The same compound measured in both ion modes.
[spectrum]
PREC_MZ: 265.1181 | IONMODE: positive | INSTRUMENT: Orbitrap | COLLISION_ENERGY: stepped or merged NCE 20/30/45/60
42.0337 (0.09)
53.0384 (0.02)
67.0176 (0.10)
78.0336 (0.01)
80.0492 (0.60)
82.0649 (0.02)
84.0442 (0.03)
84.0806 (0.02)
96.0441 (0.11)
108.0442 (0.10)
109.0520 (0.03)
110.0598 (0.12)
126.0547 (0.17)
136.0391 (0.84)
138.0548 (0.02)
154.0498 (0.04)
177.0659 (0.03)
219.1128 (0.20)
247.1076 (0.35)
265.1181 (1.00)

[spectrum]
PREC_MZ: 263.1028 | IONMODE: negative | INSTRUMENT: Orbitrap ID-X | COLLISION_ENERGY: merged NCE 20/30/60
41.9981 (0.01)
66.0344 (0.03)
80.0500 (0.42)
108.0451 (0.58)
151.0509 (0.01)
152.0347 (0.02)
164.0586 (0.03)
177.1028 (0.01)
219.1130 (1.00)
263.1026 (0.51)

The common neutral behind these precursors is 264.1108 from 265.1181 as [M+H]+, 264.1101 from 263.1028 as [M-H]-.
Identify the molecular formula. C13H16N2O4. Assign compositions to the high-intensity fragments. from the [M+H]+ precursor, 247.1076 C13H15N2O3+; 219.1128 C12H15N2O2+; 136.0391 C7H6NO2+; 126.0547 C6H8NO2+; 80.0492 C5H6N+. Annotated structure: C(=O)(O)C1CCCN(C(=O)c2ccn(C)c(=O)c2)C1.
